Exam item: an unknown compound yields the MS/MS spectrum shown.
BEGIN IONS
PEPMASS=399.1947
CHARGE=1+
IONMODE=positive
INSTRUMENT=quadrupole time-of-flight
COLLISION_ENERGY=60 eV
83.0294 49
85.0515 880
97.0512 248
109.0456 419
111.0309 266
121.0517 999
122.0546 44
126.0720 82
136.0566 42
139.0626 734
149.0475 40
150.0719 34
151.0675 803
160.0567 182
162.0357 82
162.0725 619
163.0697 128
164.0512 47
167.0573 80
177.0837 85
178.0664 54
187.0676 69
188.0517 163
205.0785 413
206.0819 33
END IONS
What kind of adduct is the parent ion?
[M+H]+
Determine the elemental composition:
C20H23FN6O2
What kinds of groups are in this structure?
amide, benzene ring, aryl fluoride
2D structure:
Cc1ccc(-c2noc(CCC(=O)Nc3ncn(C4CCCCC4)n3)n2)cc1F
